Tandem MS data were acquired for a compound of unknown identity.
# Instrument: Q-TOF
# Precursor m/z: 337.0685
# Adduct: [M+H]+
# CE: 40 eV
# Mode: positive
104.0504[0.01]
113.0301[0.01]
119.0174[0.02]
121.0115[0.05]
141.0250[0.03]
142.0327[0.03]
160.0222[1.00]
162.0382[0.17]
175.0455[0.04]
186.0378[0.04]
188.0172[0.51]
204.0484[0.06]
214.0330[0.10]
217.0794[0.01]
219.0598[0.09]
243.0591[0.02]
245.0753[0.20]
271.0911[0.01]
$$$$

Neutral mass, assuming [M+H]+: 337.0685 - 1.0073 = 336.0612 Da.
Accurate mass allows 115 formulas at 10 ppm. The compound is C15H16N2O3S2 (+2.9 ppm, 9 rings plus double bonds).
Peak-by-peak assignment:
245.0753 C13H13N2OS+, loss of C2H4O2S
214.0330 C12H8NOS+, loss of C3H9NO2S
188.0172 C10H6NOS+, loss of C5H11NO2S
162.0382 C9H8NS+, loss of C6H9NO3S
160.0222 C9H6NS+, loss of C6H11NO3S
Structural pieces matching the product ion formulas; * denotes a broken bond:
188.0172 *C(=O)c1cnc(-c2ccccc2)s1
162.0382 *c1cnc(-c2ccccc2)s1
160.0222 *c1cnc(-c2ccccc2)s1
Annotated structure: N-(1,1-dioxo-1lambda6-thiolan-3-yl)-N-methyl-2-phenyl-1,3-thiazole-5-carboxamide (C15H16N2O3S2), CN(C(=O)c1cnc(-c2ccccc2)s1)C1CCS(=O)(=O)C1
